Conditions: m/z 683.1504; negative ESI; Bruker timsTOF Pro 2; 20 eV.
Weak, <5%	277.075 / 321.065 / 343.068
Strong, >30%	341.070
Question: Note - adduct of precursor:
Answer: [2M-H]-
Question: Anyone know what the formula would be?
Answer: C15H16ClFN2O4
Question: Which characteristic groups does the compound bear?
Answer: carboxylic acid; amide; benzene ring; piperidine; aryl fluoride; aryl chloride
Question: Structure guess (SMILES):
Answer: CNC(=O)C1CCC(C(=O)O)N(C(=O)c2cc(Cl)ccc2F)C1
